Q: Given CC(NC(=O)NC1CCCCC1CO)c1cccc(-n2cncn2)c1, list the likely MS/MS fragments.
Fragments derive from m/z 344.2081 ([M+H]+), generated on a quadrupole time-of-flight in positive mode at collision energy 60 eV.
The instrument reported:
91.0545 17 C7H7+
95.0861 100 C7H11+
103.0547 20 C8H7+
117.0654 20 C4H9N2O2+
118.0658 15 C8H8N+
145.0737 37
157.0642 23
172.0878 70 C10H10N3+
CCS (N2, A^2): 181.0
